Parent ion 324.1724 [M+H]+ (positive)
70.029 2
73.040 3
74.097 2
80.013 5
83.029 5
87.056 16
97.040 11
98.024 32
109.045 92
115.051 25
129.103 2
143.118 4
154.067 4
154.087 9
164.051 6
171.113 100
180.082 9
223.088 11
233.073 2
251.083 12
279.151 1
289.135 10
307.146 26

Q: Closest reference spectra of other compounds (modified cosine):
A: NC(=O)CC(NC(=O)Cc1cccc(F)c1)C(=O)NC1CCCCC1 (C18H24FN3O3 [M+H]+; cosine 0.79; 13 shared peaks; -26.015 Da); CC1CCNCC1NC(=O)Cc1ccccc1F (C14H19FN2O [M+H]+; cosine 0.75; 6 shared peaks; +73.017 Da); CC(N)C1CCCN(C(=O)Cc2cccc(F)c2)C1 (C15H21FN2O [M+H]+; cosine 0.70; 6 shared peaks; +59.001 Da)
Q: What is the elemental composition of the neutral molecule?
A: C16H22FN3O3
Q: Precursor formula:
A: C16H23FN3O3+
Q: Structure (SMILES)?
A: CCC(C)NC(=O)C(CC(N)=O)NC(=O)Cc1cccc(F)c1
Q: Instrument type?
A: Bruker timsTOF Pro 2
Q: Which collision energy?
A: 20/40/60 eV combined
Q: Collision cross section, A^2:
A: 175.3
